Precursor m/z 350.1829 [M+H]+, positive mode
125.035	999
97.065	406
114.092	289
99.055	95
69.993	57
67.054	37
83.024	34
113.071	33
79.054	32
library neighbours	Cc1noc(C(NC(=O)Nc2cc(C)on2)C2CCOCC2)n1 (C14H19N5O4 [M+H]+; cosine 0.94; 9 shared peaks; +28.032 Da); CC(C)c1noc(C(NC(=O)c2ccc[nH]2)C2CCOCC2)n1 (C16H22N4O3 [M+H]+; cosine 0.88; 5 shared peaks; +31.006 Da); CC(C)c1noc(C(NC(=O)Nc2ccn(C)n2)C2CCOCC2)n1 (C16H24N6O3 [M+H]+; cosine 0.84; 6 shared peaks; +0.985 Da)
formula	C16H23N5O4
smiles	C(C)(C)c1noc(C(NC(=O)Nc2cc(C)on2)C2CCOCC2)n1
instrument	Bruker timsTOF Pro 2
collision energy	40 eV
ccs	185.1
